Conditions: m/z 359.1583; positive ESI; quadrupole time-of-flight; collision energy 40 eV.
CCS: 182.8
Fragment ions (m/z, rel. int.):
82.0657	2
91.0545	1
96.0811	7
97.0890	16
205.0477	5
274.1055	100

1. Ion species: [M+H]+
2. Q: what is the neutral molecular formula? C17H21F3N2O3
3. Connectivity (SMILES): O=C(NC1CC1)C1CCCN1CCOc1ccc(OC(F)(F)F)cc1
